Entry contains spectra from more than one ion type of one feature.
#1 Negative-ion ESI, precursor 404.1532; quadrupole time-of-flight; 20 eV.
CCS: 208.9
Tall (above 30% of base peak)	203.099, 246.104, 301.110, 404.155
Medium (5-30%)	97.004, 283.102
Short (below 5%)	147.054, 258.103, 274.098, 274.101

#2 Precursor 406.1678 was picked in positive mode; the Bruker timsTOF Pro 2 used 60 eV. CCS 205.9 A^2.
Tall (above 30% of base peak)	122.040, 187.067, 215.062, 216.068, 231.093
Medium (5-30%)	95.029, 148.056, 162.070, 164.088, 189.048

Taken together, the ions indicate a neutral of 405.1605 from 404.1532 as [M-H]-; 405.1605 from 406.1678 as [M+H]+.
{"formula": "C22H20FN5O2", "fragments": "from the [M-H]- precursor, 246.104 C13H13FN3O-; 203.099 C12H12FN2-", "smiles": "CC(C)c1c(C(=O)NCc2nc(-c3ccccc3)no2)cnn1-c1ccc(F)cc1"}
